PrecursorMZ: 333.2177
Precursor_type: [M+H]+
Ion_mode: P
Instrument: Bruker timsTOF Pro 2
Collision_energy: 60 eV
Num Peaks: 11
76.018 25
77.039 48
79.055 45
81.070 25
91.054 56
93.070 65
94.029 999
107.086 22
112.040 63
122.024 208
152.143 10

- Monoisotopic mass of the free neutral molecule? 332.2100
- Elemental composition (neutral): C19H28N2O3
- Hydrogen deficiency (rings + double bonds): 7
- Molecular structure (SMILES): C(=O)(c1ccc(OC(C)C)cn1)N1CCCC1C1CCCCC1O
